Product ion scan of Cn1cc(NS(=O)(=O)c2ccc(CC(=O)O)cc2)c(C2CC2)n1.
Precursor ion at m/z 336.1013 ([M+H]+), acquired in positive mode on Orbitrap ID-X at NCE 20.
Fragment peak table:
FAINT	68.049, 197.974
MODERATE	136.086 [C7H10N3+], 137.094 [C7H11N3+], 109.076 [C6H9N2+], 119.060 [C7H7N2+]
INTENSE	336.101 [C15H18N3O4S+]
